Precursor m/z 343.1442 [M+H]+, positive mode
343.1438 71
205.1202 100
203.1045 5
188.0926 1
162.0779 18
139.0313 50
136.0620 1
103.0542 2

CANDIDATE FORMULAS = C14H19F5N2O2 (+0.7 ppm), C19H22ClF3 (+2.1 ppm), C17H19ClN6 (+2.8 ppm), C10H24ClN6O3P (+9.7 ppm), C10H24FN6O2PS (-9.9 ppm); 65 CHNOPSFCl formulas within 10 ppm
FORMULA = C17H19ClN6
FRAGMENTS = 205.1202 C9H13N6+, 162.0779 C7H8N5+, 139.0313 C8H8Cl+
SMILES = CC(c1ccccc1Cl)N1CCN(c2ncnc3nc[nH]c23)CC1
INSTRUMENT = Bruker timsTOF Pro 2
COLLISION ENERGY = 20 eV
CCS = 180.4
